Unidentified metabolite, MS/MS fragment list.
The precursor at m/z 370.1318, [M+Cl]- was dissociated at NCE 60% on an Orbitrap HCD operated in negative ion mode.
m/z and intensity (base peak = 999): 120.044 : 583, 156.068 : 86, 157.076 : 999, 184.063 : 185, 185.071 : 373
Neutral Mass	335.1634
Precursor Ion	C20H21ClN3O2-
Fragments	185.071 C11H9N2O-; 184.063 C11H8N2O-; 157.076 C10H9N2-; 156.068 C10H8N2-; 120.044 C7H6NO-
Formula	C20H21N3O2
Smiles	CCOc1ccc(N2CC(c3nc4ccc(C)cc4[nH]3)CC2=O)cc1
